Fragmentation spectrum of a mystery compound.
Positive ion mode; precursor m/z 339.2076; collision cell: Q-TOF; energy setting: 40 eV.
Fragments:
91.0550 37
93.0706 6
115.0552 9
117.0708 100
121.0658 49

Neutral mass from [M+H]+: 339.2076 - 1.0073 = 338.2003 Da.
Note: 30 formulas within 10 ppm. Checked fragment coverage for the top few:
C14H26N8S +0.6 ppm, 100%
C19H31O3P -2.2 ppm, 100%
C21H26N2O2 +2.6 ppm, 100%
C16H27ClN6 +5.2 ppm, 100%
C16H24F2N6 -8.1 ppm, 100%
Fragments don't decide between C21H26N2O2 and C14H26N8S here. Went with C21H26N2O2 (+2.6 ppm, RDBE 10).
With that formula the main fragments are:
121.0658 C8H9O+, loss of C13H18N2O
117.0708 C9H9+, loss of C12H18N2O2
115.0552 C9H7+, loss of C12H20N2O2
93.0706 C7H9+, loss of C14H18N2O2
91.0550 C7H7+, loss of C14H20N2O2; benzyl/tropylium
Compound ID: 3-(2,3-dihydro-1H-inden-1-yl)-1-[(2-methoxyphenyl)methyl]-3-propylurea; molecular formula C21H26N2O2; SMILES CCCN(C(=O)NCc1ccccc1OC)C1CCc2ccccc21
